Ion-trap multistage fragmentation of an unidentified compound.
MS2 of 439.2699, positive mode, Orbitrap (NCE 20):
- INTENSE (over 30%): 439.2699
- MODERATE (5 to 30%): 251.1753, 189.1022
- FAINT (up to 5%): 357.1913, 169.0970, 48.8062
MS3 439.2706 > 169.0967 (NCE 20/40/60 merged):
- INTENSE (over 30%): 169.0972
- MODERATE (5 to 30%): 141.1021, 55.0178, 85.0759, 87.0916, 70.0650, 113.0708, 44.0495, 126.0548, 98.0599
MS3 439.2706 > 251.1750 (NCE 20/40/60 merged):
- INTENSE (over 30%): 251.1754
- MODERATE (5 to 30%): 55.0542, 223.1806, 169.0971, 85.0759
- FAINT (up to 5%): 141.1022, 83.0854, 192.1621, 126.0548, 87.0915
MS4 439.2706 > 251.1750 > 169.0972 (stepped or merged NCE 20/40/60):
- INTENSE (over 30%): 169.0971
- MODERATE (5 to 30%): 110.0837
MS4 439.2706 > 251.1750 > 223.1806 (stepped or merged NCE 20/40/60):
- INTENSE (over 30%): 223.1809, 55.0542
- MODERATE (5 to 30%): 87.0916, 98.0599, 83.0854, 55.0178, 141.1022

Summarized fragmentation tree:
C25H35N4O3+ -(C17H22N2O)-> C8H13N2O2+
C25H35N4O3+ -(C11H12N2O)-> C14H23N2O2+ -(C6H10)-> C8H13N2O2+
C25H35N4O3+ -(C11H12N2O)-> C14H23N2O2+ -(CO)-> C13H23N2O+
Question: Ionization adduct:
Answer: [M+H]+
Question: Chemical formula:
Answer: C25H34N4O3
Question: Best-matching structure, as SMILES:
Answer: CC(=O)N1CCc2cc(N3CC(C(=O)N4CCN(C5CCCCC5)CC4)CC3=O)ccc21
Question: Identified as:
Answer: 1-(1-ACETYL-2,3-DIHYDRO-1H-INDOL-5-YL)-4-(4-CYCLOHEXYLPIPERAZINE-1-CARBONYL)PYRROLIDIN-2-ONE
